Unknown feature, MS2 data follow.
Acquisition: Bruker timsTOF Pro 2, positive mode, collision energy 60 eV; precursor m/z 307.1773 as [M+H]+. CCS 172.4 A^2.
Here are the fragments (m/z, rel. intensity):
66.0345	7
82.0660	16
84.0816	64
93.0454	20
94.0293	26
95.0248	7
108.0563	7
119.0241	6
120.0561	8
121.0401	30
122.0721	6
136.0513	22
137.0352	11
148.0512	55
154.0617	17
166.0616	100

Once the [M+H]+ adduct is accounted for, M = 307.1773 - 1.0073 = 306.1700 Da.
Within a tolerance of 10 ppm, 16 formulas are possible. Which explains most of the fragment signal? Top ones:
C15H22N4O3 +2.7 ppm, 99%
C13H19FN8 -5.4 ppm, 32%
C10H23ClN8O +5.5 ppm, 54%
C9H23N8O2P +6.1 ppm, 44%
C10H20F2N8O -9.1 ppm, 40%
Top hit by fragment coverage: C15H22N4O3 [+2.7 ppm, RDBE 7]
Interpretation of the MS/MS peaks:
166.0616 C7H8N3O2+, loss of C8H15NO
148.0512 C7H6N3O+, loss of C8H17NO2
136.0513 C6H6N3O+, loss of C9H17NO2
121.0401 C6H5N2O+, loss of C9H18N2O2
94.0293 C5H4NO+, loss of C10H19N3O2
93.0454 C5H5N2+, loss of C10H18N2O3
84.0816 C5H10N+, loss of C10H13N3O3
Assign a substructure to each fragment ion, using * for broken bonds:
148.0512 *CNc1ncc(C(*)=O)c(C)n1
136.0513 *Nc1ncc(C(*)=O)c(C)n1
121.0401 *C(=O)c1cnc(*)nc1C
94.0293 *C(=O)N1CCC(*)C1
Identified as CCOC(=O)c1cnc(NCC2CCN(C(C)=O)C2)nc1C (molecular formula C15H22N4O3).
